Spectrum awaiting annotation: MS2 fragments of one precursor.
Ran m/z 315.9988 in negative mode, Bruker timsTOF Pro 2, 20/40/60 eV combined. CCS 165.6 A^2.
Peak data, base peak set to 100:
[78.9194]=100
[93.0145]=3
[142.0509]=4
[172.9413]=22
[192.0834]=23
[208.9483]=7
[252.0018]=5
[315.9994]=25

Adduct [M-H]- -> M = 315.9988 + 1.0073 = 317.0061 Da
The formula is C12H13BrFNO3 (-0.7 ppm, RDBE 6).
Breaking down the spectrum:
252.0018 C11H11BrNO-, loss of CHFO2
208.9483 C8H4BrNO-, loss of C4H8FO2
192.0834 C11H11FNO-, loss of CHBrO2
172.9413 C6H3BrF-, loss of C6H9NO3
142.0509 C6H8NO3-, loss of C6H4BrF
93.0145 C6H2F-, loss of C6H10BrNO3
78.9194 Br-, loss of C12H12FNO3; bromide
Annotated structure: (2R)-2-[(5-bromo-2-fluorophenyl)formamido]-3-methylbutanoic acid (C12H13BrFNO3), CC(C)C(NC(=O)c1cc(Br)ccc1F)C(=O)O
